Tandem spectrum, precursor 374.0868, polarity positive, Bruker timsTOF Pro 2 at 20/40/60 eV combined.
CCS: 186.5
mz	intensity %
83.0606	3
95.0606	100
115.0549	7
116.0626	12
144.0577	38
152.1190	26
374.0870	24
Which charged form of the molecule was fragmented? [M+H]+. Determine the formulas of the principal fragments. 152.1190 C8H14N3+; 144.0577 C8H6N3+; 95.0606 C5H7N2+. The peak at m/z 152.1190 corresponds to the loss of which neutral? C10H7BrO. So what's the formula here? C18H20BrN3O. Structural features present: amide, benzene ring, imidazole, aryl bromide. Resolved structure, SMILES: Cn1ccnc1CN(C(=O)C1CC1c1ccc(Br)cc1)C1CC1.
